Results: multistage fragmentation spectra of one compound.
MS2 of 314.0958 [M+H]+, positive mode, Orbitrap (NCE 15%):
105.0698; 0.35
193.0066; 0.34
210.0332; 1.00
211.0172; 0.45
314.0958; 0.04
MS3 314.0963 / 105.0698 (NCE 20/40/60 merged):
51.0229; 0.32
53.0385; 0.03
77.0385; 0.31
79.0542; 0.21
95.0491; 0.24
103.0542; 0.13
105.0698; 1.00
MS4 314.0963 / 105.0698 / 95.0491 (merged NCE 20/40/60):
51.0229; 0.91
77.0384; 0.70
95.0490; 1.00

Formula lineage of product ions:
C16H16N3O2S+, minus C8H7N3O2S gives C8H9+
Question: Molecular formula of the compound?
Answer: C16H15N3O2S
Question: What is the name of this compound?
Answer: 3-methyl-5-oxo-N-(1-phenylethyl)-5H-thiazolo[3,2-a]pyrimidine-6-carboxamide
Question: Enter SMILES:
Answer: Cc1csc2ncc(C(=O)NC(C)c3ccccc3)c(=O)n12
